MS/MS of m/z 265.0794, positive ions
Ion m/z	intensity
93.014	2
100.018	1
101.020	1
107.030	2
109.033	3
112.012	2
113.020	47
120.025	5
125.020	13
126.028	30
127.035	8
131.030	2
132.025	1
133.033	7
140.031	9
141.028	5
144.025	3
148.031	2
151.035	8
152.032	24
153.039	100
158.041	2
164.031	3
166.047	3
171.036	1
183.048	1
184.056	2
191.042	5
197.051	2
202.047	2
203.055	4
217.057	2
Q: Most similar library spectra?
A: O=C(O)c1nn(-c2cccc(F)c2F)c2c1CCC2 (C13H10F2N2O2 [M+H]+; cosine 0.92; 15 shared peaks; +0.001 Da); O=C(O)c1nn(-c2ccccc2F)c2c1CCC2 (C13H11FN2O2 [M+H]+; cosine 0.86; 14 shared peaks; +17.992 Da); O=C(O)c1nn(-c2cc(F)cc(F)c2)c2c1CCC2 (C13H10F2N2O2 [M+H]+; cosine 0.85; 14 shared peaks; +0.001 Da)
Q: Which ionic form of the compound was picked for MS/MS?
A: [M+H]+
Q: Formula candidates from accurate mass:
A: C7H16Cl2F2N4 (+0.4 ppm), C6H10F2N8S (+1.5 ppm), C13H10F2N2O2 (+4.1 ppm), C10H17ClN2O2S (+8.3 ppm), C10H14F2N2O2S (-8.6 ppm); 30 CHNOPSFCl formulas within 10 ppm
Q: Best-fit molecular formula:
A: C13H10F2N2O2
Q: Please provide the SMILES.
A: O=C(O)c1nn(-c2ccc(F)cc2F)c2c1CCC2
Q: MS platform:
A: Bruker timsTOF Pro 2
Q: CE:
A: 60 eV
